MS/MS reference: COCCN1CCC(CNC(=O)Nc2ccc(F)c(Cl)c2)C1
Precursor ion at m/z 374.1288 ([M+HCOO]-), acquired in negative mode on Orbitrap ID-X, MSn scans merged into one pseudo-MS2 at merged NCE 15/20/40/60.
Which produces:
ABUNDANT (>30%): 144.0020 [C6H4ClFN-] 328.1234 [C15H20ClFN3O2-]
LESS ABUNDANT (5-30%): 44.9978
